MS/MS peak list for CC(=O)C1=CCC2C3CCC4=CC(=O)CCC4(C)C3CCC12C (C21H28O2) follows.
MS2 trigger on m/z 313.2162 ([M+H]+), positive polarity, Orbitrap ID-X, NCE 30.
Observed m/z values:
abundant (above 30% of base peak): 109.065 97.065
less abundant (5-30%): 135.080
